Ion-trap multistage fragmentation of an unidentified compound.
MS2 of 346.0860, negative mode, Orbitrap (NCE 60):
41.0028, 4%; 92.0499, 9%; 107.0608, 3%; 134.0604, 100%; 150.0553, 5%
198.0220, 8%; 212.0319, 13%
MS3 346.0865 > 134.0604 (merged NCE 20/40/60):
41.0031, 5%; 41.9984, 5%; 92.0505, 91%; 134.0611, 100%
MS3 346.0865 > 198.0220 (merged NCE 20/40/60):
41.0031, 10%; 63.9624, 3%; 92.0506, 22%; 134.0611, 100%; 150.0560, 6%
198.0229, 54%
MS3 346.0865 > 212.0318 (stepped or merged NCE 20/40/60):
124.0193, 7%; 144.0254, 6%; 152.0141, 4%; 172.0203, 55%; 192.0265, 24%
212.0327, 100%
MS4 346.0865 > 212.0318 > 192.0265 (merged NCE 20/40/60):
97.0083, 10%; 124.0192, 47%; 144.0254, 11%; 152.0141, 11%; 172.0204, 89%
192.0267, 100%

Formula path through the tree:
C16H16N3O4S- -(C8H8N2O3S)-> C8H8NO-
C16H16N3O4S- -(C8H8N2O)-> C8H8NO3S-
ADDUCT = [M-H]-
FORMULA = C16H17N3O4S
SMILES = N(NC(=O)c1cccc(C)c1)S(=O)(=O)c1ccc(NC(C)=O)cc1
